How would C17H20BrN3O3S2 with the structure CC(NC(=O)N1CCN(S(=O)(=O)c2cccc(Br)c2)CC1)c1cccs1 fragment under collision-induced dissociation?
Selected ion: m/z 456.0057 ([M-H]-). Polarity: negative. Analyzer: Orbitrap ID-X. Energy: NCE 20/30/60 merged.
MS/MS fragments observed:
S (>30%): 302.980 [C10H12BrN2O2S-],78.918 [Br-] | M (5-30%): 218.911 [C6H4BrO2S-],233.922 [C6H5BrNO2S-],305.063 | W (<5%): 269.059
